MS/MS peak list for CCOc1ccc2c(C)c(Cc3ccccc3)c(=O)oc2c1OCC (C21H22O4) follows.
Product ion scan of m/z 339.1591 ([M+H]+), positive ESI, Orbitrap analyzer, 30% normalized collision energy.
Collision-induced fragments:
s 30-100%: 205.0497,233.0810 [C13H13O4+],261.1121 [C15H17O4+] | m 5-30%: 339.1594 [C21H23O4+]
